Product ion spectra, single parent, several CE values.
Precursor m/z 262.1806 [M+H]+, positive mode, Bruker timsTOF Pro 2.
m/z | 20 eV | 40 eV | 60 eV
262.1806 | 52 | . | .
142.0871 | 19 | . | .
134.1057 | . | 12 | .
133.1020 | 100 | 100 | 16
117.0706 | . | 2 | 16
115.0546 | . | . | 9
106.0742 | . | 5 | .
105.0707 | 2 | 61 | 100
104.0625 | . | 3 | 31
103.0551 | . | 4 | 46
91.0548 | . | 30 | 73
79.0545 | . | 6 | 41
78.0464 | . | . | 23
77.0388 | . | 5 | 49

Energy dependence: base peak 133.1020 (C10H13+) at low CE -> 105.0707 (C8H9+) at high CE.
Q: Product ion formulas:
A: 142.0871 C7H12NO2+, 133.1020 C10H13+, 117.0706 C9H9+, 105.0707 C8H9+, 104.0625 C8H8+, 103.0551 C8H7+, 91.0548 C7H7+, 79.0545 C6H7+
Q: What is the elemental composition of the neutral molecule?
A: C16H23NO2
Q: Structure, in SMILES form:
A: CC(C(=O)O)C1CN(Cc2cccc(CCC)c2)C1
